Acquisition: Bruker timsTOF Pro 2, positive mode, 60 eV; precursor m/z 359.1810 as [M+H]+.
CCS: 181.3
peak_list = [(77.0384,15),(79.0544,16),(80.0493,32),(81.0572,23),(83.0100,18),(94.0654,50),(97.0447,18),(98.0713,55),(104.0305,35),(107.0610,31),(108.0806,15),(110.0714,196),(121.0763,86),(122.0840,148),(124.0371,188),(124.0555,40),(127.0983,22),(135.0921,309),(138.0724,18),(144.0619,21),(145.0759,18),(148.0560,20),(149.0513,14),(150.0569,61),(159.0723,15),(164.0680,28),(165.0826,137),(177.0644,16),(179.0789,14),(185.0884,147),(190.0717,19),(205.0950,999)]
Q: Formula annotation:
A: C15H21F3N6O
Q: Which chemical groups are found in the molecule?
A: amide, pyrazole, trifluoromethyl
Q: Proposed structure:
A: n1(CC(F)(F)F)nc(C)c(C(C)C(=O)NCCc2n[nH]c(C)n2)c1C
